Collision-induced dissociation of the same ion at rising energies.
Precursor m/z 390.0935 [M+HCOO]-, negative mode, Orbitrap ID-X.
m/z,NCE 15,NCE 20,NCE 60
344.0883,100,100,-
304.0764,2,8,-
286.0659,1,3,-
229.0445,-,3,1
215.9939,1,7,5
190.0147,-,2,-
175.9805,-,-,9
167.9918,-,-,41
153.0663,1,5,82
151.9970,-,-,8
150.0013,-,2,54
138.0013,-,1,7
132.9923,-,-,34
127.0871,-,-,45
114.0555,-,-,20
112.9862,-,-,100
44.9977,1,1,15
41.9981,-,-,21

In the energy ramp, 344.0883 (C14H16F2N3O3S-) starts as the base peak and 112.9862 (C5H2FS-) ends as it.
fragments	344.0883 C14H16F2N3O3S-, 153.0663 C7H9N2O2-, 132.9923 C5H3F2S-, 127.0871 C6H11N2O-, 112.9862 C5H2FS-, 41.9981 CNO-
formula	C14H17F2N3O3S
smiles	CNC(=O)C1CCCN1C(=O)CNC(=O)c1ccsc1C(F)F
